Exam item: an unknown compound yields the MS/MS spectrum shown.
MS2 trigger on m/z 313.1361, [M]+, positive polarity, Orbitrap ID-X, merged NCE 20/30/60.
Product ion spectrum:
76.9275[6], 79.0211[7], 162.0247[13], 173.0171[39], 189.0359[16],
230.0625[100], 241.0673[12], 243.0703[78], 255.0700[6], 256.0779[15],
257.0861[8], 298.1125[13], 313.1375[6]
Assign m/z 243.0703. C12H11N4S+. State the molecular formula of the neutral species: C16H19N5S. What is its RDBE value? 10. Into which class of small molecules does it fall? Organoheterocyclic compounds > Diazinanes > Piperazines. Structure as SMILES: Cc1nc(N2CCN(C)CC2)nc2c1Nc1ccccc1S2.
